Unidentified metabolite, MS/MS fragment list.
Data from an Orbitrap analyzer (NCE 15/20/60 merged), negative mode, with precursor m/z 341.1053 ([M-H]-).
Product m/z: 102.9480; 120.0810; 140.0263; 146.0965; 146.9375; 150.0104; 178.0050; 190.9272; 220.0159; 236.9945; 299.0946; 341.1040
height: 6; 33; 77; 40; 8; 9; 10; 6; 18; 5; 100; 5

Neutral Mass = 342.1135
Formula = C19H19ClN2O2
Rdbe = 11
Smiles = c1(N2C(=O)CC(Nc3ccc(CC)cc3)C2=O)ccc(Cl)cc1C
